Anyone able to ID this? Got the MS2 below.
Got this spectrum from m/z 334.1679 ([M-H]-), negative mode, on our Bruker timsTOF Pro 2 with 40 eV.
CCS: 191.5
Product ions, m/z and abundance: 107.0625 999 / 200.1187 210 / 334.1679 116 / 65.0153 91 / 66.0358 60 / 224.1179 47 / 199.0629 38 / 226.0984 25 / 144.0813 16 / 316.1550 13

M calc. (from [M-H]-): 334.1679 + 1.0073 = 335.1752 Da
28 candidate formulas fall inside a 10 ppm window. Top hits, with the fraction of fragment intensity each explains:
C11H23ClFN9 +0.8 ppm, 98%
C19H21N5O +1.7 ppm, 100%
C16H22FN5O2 -1.7 ppm, 100%
C17H26N3O2P -3.2 ppm, 99%
C16H25N5OS -8.4 ppm, 99%
Tied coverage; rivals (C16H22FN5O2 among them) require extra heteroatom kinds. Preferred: C19H21N5O, +1.7 ppm, RDBE 12.
Working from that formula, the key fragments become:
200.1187 C12H14N3-, loss of C7H6N2O
199.0629 C10H7N4O-, loss of C9H13N
107.0625 C6H7N2-, loss of C13H13N3O
66.0358 C4H4N-, loss of C15H16N4O
65.0153 C3HN2-, loss of C16H19N3O
Proposed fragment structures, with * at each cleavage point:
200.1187 *Nc1cc(C)nn1-c1cc(C)cc(C)c1
107.0625 *c1cc(C2CC2)[nH]n1
65.0153 *c1cc(*)[nH]n1
Best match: 5-cyclopropyl-N-[1-(3,5-dimethylphenyl)-3-methyl-1H-pyrazol-5-yl]-1H-pyrazole-3-carboxamide (C19H21N5O), SMILES Cc1cc(C)cc(-n2nc(C)cc2NC(=O)c2cc(C3CC3)[nH]n2)c1
Heads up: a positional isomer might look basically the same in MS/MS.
